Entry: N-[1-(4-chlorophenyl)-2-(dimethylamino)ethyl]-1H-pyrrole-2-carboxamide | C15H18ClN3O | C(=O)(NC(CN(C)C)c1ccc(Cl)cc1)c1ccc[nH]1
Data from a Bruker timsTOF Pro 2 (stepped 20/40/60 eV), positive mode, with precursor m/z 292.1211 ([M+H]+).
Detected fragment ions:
91.0552|13 C7H7+;94.0295|73 C5H4NO+;102.0470|5 C8H6+;103.0548|8 C8H7+;104.0625|6 C8H8+;118.0658|5 C8H8N+;119.0733|6 C8H9N+;125.0157|8 C7H6Cl+;131.0738|4 C9H9N+;132.0815|10 C9H10N+;139.0317|5 C8H8Cl+;144.0816|6 C10H10N+;146.0969|29 C10H12N+;147.1047|31 C10H13N+;154.0425|21 C8H9ClN+;167.0501|13;182.0736|100 C10H13ClN+;199.1005|7 C10H16ClN2+;247.0640|88 C13H12ClN2O+;292.1218|22 C15H19ClN3O+
